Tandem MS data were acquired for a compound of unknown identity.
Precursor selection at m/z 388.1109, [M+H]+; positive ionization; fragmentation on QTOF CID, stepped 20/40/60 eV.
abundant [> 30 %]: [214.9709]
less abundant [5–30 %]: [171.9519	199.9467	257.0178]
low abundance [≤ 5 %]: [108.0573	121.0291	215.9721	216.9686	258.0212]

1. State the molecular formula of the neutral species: C17H26BrNO4
2. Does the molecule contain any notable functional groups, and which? alcohol, methoxy, secondary amine, benzene ring, aryl bromide
3. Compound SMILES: CCCOc1c(Br)cc(CNCC2(O)CCOCC2)cc1OC
